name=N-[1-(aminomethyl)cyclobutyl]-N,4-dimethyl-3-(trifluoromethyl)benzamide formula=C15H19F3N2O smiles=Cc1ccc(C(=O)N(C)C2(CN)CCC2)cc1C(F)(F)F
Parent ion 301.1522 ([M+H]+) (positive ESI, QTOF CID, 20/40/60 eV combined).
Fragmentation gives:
moz=98.0971 i=26
moz=109.0453 i=226
moz=119.0298 i=42
moz=139.0359 i=32
moz=159.0423 i=386
moz=187.0380 i=1000
moz=204.0639 i=41
moz=270.1110 i=248
moz=301.1532 i=401
Collision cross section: 171.9
